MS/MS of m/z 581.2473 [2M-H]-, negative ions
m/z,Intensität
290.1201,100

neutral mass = 291.1271
formula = C16H18FNO3
instrument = Bruker timsTOF Pro 2
collision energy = 20 eV
ccs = 235.3
